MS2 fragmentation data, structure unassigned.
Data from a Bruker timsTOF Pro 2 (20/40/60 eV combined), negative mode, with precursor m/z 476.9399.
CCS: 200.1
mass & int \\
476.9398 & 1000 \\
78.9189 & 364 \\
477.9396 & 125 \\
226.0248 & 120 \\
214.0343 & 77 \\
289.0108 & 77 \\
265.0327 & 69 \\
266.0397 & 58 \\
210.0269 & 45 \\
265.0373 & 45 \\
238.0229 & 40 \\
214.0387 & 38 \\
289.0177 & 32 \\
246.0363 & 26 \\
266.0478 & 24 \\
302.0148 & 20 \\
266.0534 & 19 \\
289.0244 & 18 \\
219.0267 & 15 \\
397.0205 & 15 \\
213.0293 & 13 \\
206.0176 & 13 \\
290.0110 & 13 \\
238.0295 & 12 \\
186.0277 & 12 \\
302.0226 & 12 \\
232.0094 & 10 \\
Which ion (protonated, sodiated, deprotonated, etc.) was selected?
[M-H]-
Which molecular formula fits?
C16H11BrClF3N4OS
Report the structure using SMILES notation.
O=c1c(Cl)c(NCCc2ccc(Br)s2)cnn1-c1ccc(C(F)(F)F)cn1
